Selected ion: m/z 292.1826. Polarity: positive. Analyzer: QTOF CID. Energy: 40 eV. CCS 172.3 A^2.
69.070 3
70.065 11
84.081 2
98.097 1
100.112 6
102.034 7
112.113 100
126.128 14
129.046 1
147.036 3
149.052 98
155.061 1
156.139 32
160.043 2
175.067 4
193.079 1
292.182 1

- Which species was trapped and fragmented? [M+H]+
- Chemical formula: C16H22FN3O
- Fragment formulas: 175.067 C10H8FN2+, 156.139 C9H18NO+, 149.052 C8H6FN2+, 126.128 C8H16N+, 112.113 C7H14N+, 102.034 C7H4N+, 100.112 C6H14N+, 70.065 C4H8N+
- Top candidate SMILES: CC1CCN(CC(O)CNc2ccc(C#N)cc2F)CC1
